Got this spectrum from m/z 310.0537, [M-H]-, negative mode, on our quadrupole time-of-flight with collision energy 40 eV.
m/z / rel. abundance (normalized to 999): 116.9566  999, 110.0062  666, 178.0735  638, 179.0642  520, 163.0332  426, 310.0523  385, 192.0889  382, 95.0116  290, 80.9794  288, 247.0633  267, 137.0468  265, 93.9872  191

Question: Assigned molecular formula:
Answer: C12H14ClN5OS
Question: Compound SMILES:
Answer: O=C(c1c[nH]nn1)N1CCN(Cc2ccc(Cl)s2)CC1
